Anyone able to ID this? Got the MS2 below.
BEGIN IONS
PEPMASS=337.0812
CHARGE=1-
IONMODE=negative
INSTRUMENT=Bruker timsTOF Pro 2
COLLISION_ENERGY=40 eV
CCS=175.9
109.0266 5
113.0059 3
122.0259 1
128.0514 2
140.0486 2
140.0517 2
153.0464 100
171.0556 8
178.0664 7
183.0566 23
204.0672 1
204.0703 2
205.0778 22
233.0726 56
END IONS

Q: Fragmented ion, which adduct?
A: [M-H]-
Q: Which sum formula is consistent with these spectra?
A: C16H13F3N2O3
Q: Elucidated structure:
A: O=C(O)C1CN(C(=O)c2ccc3ccccc3n2)CC1C(F)(F)F
